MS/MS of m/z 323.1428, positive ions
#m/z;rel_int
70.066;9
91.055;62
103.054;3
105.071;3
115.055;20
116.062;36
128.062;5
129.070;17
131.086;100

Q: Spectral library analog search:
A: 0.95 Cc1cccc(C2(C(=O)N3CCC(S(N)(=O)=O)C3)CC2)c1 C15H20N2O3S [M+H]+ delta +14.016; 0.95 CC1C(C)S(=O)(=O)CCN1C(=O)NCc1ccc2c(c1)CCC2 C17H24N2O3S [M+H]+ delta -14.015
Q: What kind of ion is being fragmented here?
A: [M+H]+
Q: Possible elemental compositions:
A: C16H22N2O3S (+1.3 ppm), C16H25ClF2S (+6.7 ppm), C16H22F4S (-7.2 ppm), C8H21ClF2N6O3 (+7.3 ppm), C14H21F3N2OS (+8.9 ppm); 45 CHNOPSFCl formulas within 10 ppm
Q: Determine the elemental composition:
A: C16H22N2O3S
Q: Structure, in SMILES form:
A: CNS(=O)(=O)C1CCN(C(=O)Cc2ccc3c(c2)CCC3)C1
Q: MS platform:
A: Bruker timsTOF Pro 2
Q: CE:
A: 60 eV
Q: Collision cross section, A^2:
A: 178.0
